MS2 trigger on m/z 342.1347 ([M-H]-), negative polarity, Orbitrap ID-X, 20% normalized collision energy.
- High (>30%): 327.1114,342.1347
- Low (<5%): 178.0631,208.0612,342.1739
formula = C19H21NO5
fragments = 327.1114 C18H17NO5-; 208.0612 C10H10NO4-
smiles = COc1cc(C=CC(=O)NCCc2ccc(O)cc2)cc(OC)c1O
name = N-Trans-Sinapoyltyramine
